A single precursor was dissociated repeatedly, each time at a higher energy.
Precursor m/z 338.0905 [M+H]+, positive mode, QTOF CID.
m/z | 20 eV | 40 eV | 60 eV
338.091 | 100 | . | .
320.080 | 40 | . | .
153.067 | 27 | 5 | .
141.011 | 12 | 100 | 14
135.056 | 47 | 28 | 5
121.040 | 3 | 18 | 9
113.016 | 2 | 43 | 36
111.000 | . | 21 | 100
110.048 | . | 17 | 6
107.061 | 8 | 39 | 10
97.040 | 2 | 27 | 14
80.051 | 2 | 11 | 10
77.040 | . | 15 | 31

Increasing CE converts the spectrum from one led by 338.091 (C15H17ClN3O4+) to one led by 111.000 (C6H4Cl+).
Interpreted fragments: 320.080 C15H15ClN3O3+; 153.067 C7H9N2O2+; 141.011 C7H6ClO+; 121.040 C6H5N2O+; 113.016 C6H6Cl+; 111.000 C6H4Cl+; 107.061 C6H7N2+; 97.040 C4H5N2O+
Top-ranked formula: C15H16ClN3O4
Compound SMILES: O=C(COc1ccccc1Cl)NC1COCC1Oc1cn[nH]c1
